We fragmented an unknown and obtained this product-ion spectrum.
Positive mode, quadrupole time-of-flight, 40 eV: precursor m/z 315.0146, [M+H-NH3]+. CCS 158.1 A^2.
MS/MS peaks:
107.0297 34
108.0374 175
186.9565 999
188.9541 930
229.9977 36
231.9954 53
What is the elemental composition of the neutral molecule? C12H15BrFN3O2
Annotation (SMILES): c1cc(F)c(CN(C)CCC(=O)NC(N)=O)cc1Br
What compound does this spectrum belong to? (3-{[(5-bromo-2-fluorophenyl)methyl](methyl)amino}propanoyl)urea
